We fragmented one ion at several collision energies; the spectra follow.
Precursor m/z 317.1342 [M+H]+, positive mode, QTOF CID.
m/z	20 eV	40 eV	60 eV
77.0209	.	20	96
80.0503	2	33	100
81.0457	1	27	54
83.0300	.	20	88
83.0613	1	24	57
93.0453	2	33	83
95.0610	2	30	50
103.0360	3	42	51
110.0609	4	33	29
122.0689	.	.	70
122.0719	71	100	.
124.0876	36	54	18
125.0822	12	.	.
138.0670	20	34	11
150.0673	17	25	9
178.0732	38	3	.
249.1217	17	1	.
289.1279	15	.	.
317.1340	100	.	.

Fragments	249.1217 C11H16F3N2O+, 178.0732 C7H8N5O+, 110.0609 C6H8NO+, 93.0453 C5H5N2+, 83.0613 C4H7N2+, 77.0209 C3H3F2+
Formula	C12H15F3N6O
Smiles	CC1=C(C(=O)NC(C2CC2)C(F)(F)F)Cn2nnnc2N1C
Name	N-(1-cyclopropyl-2,2,2-trifluoroethyl)-4,5-dimethyl-4H,7H-[1,2,3,4]tetrazolo[1,5-a]pyrimidine-6-carboxamide
